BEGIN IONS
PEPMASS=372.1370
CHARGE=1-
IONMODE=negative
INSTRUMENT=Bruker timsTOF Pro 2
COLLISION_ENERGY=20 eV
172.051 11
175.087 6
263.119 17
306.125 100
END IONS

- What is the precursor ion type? [M+HCOO]-
- Formula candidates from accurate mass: C18H18FN3O2 (+1.5 ppm), C8H16F3N9O2 (+2.7 ppm), C8H22ClN9OS (+9.6 ppm); 40 CHNOPSFCl formulas within 10 ppm
- So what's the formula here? C18H18FN3O2
- Lost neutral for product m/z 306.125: CH3FO2
- What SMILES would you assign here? C(=O)(NCc1cc(C#N)ccc1F)NC(CO)Cc1ccccc1
- Name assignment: 1-[(5-cyano-2-fluorophenyl)methyl]-3-(1-hydroxy-3-phenylpropan-2-yl)urea
